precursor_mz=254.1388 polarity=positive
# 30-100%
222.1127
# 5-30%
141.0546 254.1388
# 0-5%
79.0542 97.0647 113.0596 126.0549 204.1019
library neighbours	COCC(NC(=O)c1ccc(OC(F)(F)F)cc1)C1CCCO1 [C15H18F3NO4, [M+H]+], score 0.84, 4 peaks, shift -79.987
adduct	[M+H]+
formula	C13H19NO4
precursor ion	C13H20NO4+
fragments	222.1127 C12H16NO3+; 141.0546 C7H9O3+; 126.0549 C6H8NO2+
neutral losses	CH4O (methanol) to 222.1127
smiles	COC(=O)C1CCC1C(=O)NC1CC2CCC1O2
name	methyl 2-({7-oxabicyclo[2.2.1]heptan-2-yl}carbamoyl)cyclobutane-1-carboxylate
instrument	Orbitrap ID-X
collision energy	NCE 15
